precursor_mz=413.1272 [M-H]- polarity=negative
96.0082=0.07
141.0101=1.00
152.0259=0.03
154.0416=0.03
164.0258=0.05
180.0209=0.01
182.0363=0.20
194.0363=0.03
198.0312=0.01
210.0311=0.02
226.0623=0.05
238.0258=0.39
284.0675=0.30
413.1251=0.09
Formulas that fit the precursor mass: C17H28F2O5S2 (-0.4 ppm), C22H23ClN2O4 (-0.4 ppm), C17H24Cl2N6O2 (+1.7 ppm), C22H26Cl2F2O (+3.9 ppm); 94 CHNOPSFCl formulas within 5 ppm
Candidate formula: C22H23ClN2O4
Notes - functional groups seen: ester, amide, benzene ring, indole, aryl chloride
Top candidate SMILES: CCOC(=O)C(Cc1c[nH]c2ccccc12)NC(=O)COc1ccc(Cl)c(C)c1
Which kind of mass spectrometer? Orbitrap ID-X
Collision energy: stepped or merged NCE 15/20/60
